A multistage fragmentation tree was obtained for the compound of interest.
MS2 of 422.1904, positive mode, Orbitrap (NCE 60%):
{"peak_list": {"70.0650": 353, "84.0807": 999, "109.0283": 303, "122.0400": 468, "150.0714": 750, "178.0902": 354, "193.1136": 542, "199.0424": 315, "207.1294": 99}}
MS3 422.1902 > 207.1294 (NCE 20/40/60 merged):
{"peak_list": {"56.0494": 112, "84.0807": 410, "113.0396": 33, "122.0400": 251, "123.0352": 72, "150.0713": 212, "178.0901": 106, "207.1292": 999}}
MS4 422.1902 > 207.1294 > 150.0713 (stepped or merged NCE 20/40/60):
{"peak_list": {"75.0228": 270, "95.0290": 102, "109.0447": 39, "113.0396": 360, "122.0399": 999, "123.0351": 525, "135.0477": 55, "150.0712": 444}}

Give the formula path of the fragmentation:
C21H29FN3O3S+ -(C9H13NO3S)-> C12H16FN2+ -(C3H7N)-> C9H9FN+
Selected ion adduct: [M+H]+
Q: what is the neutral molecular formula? C21H28FN3O3S
Deduced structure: O=S(=O)(NCCN1CCN(c2ccc(F)cc2)CC1)c1ccc(OCCC)cc1
